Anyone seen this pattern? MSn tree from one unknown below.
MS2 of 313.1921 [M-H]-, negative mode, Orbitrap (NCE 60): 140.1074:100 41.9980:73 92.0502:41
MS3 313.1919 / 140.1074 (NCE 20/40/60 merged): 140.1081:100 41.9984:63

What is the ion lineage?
C19H25N2O2-, minus C11H11NO gives C8H14NO-
Formula: C19H26N2O2
Smiles: O=C(CC1CCCCC1)NCC1CC(=O)N(c2ccccc2)C1
